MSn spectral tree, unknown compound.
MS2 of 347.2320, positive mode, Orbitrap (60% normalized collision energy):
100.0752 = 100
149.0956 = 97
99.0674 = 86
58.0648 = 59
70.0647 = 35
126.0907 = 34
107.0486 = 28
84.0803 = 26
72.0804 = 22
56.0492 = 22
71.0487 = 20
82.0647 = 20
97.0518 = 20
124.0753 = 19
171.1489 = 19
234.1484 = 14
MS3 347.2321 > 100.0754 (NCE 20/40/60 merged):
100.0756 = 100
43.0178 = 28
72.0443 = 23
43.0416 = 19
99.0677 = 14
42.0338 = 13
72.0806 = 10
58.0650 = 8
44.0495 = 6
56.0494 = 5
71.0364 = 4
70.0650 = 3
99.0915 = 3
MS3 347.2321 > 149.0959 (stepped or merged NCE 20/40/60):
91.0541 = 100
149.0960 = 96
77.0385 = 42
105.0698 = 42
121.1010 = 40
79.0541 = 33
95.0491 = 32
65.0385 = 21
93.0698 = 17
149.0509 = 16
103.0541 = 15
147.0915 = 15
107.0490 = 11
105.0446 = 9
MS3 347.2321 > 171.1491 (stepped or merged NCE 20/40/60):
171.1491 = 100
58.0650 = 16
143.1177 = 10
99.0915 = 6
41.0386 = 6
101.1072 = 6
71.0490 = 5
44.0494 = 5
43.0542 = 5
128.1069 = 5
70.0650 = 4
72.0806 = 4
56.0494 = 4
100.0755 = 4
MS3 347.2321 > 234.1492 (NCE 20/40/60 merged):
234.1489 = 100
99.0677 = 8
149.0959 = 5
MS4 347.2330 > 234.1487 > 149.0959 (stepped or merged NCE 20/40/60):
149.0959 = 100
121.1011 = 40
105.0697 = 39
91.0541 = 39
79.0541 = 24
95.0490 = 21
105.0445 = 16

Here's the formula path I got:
C20H31N2O3+ -(C15H21NO2)-> C5H10NO+
C20H31N2O3+ -(C10H18N2O2)-> C10H13O+
C20H31N2O3+ -(C11H12O2)-> C9H19N2O+
C20H31N2O3+ -(C6H11NO)-> C14H20NO2+ -(C4H7NO)-> C10H13O+
What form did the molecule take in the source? [M+H]+. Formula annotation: C20H30N2O3. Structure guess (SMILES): CC(C)c1ccc(OCC(=O)N2CCCN(C3CCOC3)CC2)cc1.
